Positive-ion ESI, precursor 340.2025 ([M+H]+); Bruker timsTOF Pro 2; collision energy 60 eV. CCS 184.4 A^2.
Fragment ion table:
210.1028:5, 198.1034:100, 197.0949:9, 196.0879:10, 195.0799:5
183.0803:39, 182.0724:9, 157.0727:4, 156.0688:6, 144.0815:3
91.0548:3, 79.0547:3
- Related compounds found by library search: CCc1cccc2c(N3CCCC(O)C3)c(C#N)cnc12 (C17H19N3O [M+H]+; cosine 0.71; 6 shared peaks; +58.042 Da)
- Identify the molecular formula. C20H25N3O2
- Assign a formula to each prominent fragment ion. 198.1034 C12H12N3+; 196.0879 C12H10N3+; 182.0724 C11H8N3+
- Please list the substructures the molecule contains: alcohol, nitrile, benzene ring, pyridine
- Tentative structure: Cc1cc(C)c2ncc(C#N)c(NCC3(CCO)CCOCC3)c2c1
- Common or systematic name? 4-({[4-(2-hydroxyethyl)oxan-4-yl]methyl}amino)-6,8-dimethylquinoline-3-carbonitrile
